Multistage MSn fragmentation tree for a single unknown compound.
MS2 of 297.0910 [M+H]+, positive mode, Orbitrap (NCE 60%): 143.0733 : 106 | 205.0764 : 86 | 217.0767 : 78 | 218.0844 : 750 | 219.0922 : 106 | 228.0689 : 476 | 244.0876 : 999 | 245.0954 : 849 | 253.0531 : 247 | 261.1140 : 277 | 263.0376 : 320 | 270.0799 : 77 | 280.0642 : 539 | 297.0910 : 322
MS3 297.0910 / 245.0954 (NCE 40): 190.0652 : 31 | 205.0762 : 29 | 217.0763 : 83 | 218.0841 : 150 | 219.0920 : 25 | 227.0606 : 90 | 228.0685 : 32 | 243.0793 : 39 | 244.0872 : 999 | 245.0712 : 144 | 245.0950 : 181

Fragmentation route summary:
C16H14ClN4+, minus ClH3N gives C16H11N3+
Formula: C16H13ClN4
Smiles: c1cc(Cl)ccc1-c1cc(-c2ccc(N)nc2)cnc1N
